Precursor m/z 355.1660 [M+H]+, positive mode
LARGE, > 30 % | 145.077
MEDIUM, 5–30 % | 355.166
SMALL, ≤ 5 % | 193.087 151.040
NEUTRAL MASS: 354.1580
FORMULA: C20H22N2O4
SMILES: c1(OC)cc(C(=O)OCc2cn3cc(C)ccc3n2)ccc1OC(C)C
INSTRUMENT: Bruker timsTOF Pro 2
COLLISION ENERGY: 20 eV
CCS: 196.5
